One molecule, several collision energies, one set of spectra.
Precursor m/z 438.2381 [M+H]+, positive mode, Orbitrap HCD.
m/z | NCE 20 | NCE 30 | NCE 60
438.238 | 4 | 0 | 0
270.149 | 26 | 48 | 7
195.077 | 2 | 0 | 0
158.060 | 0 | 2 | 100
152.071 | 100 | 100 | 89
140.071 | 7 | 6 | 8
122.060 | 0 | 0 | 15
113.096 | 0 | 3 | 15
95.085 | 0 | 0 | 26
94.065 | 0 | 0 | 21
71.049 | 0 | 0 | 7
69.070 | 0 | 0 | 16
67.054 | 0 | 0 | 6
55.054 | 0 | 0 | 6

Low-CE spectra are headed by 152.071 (C8H10NO2+); high-CE spectra are headed by 158.060 (C10H8NO+).
FORMULA: C25H31N3O4
SMILES: [nH]1c(C)cc(OC)c(CNC(=O)c2c(C)n(C(C)C3CCOCC3)c3ccccc23)c1=O
